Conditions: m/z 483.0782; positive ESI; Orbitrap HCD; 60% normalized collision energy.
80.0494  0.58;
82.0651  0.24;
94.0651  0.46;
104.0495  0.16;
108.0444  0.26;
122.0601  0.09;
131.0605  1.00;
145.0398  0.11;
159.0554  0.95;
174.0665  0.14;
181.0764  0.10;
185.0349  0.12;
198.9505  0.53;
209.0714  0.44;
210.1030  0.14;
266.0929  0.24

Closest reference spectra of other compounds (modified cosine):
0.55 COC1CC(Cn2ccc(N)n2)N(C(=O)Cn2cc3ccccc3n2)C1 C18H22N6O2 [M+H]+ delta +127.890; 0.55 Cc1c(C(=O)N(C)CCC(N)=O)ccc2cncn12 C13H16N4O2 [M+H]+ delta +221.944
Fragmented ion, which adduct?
[M+H]+
Which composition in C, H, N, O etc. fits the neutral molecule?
C21H19BrN6O3
Equivalents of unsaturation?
15
Is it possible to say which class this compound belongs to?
Carboxylic acids and derivatives / Amino acids, peptides, and analogues
Substructures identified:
amide, benzene ring, pyridine, piperidine, pyrrolidine, pyrazole, aryl bromide
What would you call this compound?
Complement factor D-IN-1
Tentative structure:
NC(=O)c1nn(CC(=O)N2C(C(=O)Nc3cccc(Br)n3)CC3CC32)c2ccccc12
